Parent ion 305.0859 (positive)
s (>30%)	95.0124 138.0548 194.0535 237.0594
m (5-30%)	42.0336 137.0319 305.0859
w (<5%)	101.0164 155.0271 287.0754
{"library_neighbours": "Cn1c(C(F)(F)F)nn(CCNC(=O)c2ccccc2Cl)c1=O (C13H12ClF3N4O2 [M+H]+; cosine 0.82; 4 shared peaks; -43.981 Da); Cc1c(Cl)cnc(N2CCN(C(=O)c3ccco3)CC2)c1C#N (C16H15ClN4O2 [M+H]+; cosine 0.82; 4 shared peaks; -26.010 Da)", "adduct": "[M+H]+", "neutral_mass": "304.0783", "candidate_formulas": "C11H11F3N4O3 (+1.0 ppm), C8H13ClN8O3 (-4.2 ppm), C8H18ClFN4O3S (+4.6 ppm), C16H17ClN2S (-4.8 ppm); 29 CHNOPSFCl formulas within 5 ppm", "formula": "C11H11F3N4O3", "smiles": "O=c1n(CCNC(=O)c2ccco2)nc(C(F)(F)F)n1C", "instrument": "Orbitrap ID-X", "collision_energy": "merged NCE 20/30/60"}
